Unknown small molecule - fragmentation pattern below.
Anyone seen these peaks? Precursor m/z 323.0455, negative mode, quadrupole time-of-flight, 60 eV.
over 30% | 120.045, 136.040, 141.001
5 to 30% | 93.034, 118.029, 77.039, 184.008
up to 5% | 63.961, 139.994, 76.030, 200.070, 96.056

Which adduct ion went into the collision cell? [M-H]-. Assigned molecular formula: C12H12N4O5S. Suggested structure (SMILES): Cn1ncc(NS(=O)(=O)c2ccc(C(N)=O)cc2)c1C(=O)O.
